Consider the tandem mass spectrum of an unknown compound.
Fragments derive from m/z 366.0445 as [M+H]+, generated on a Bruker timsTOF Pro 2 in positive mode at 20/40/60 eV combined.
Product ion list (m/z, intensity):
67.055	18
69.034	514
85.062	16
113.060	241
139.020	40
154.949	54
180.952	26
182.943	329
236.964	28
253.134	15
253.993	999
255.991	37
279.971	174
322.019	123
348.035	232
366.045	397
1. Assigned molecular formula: C15H16BrN3O3
2. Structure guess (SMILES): CC1OCCC1C(=O)NCc1noc(-c2cccc(Br)c2)n1
